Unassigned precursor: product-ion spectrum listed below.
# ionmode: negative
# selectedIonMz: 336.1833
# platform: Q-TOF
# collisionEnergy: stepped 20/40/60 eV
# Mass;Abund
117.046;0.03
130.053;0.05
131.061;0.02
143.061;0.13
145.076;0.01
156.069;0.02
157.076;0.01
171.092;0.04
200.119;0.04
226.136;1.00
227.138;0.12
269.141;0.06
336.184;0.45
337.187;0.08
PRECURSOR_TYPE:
[M-H]-
Determine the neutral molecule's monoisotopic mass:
337.1903
Which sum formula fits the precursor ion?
C19H22N5O-
Which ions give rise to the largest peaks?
226.136 C14H16N3-; 143.061 C9H7N2-; 130.053 C8H6N2-
What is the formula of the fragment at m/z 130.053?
C8H6N2-
For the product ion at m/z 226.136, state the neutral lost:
C5H6N2O
Candidate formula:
C19H23N5O
What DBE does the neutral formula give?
11
Detected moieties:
tertiary amine; benzene ring; piperidine; imidazole
Structural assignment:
CC(c1nc(C2CC2)no1)N1CCCC(c2nc3ccccc3[nH]2)C1
